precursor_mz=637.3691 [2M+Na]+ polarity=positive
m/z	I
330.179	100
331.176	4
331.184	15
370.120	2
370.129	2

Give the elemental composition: C16H25N3O3
Main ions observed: 330.179 C16H25N3NaO3+
Which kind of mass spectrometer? Bruker timsTOF Pro 2
Energy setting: stepped 20/40/60 eV
Collision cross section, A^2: 258.6
